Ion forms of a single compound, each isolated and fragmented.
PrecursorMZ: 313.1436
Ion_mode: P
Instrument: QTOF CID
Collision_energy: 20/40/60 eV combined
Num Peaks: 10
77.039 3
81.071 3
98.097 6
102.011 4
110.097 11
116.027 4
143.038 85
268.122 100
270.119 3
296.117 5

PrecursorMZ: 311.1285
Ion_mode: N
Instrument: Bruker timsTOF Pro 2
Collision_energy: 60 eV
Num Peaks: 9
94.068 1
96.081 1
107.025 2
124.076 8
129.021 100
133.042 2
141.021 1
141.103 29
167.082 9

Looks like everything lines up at 312.1363 from 313.1436 as [M+H]+; 312.1358 from 311.1285 as [M-H]- neutral.
Q: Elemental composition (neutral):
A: C14H21ClN4O2
Q: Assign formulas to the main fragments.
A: from the [M+H]+ precursor, 296.117 C14H19ClN3O2+, 268.122 C13H19ClN3O+, 143.038 C6H8ClN2+, 110.097 C7H12N+, 98.097 C6H12N+
Q: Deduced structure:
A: Cc1c(Cl)c(C)nn1CC(=O)NC1(C(N)=O)CCCCC1
